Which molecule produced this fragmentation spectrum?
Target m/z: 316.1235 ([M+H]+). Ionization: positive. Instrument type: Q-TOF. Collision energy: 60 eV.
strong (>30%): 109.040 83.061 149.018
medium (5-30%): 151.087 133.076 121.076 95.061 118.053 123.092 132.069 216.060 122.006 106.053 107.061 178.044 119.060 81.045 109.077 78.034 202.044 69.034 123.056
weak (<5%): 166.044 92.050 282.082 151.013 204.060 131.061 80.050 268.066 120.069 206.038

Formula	C15H17N5OS
Smiles	Cc1cc2c(NC3CCOC3c3nccn3C)ncnc2s1
